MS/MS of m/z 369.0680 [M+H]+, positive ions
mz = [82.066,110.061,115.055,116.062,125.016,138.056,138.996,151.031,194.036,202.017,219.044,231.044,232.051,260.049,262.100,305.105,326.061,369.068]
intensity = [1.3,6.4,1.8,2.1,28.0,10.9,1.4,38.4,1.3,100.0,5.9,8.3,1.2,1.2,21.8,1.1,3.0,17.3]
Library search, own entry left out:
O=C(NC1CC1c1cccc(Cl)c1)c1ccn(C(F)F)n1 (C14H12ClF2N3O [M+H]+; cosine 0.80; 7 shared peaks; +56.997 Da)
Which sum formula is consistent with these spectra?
C16H17ClN2O4S
Assign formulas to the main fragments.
202.017 C7H8NO4S+, 151.031 C9H8Cl+, 138.056 C7H8NO2+, 110.061 C6H8NO+
Candidate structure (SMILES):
CN(C)S(=O)(=O)c1ccc(C(=O)NC2CC2c2ccc(Cl)cc2)o1
Instrument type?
Bruker timsTOF Pro 2
CE:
20 eV
Collision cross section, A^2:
193.7
